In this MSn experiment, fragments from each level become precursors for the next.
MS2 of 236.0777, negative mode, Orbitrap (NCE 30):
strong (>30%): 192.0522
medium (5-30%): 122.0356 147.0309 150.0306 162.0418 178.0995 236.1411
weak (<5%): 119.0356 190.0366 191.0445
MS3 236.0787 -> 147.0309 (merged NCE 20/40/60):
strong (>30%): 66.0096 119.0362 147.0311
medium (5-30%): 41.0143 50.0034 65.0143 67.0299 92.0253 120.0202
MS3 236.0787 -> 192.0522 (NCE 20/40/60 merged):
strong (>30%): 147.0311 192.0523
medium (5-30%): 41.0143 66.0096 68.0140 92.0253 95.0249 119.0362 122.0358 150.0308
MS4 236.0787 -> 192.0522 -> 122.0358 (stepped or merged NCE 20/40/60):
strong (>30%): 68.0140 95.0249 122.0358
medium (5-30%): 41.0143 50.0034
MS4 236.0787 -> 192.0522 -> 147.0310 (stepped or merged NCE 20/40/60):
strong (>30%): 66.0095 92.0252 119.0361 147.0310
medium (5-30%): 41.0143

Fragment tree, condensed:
C9H10N5O3- -(C3H7NO2)-> C6H3N4O-
C9H10N5O3- -(C2H4O)-> C7H6N5O2- -(CH3NO)-> C6H3N4O-
1. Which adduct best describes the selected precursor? [M-H]-
2. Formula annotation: C9H11N5O3
3. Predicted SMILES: CC(O)C(O)c1cnc2[nH]c(N)nc(=O)c2n1
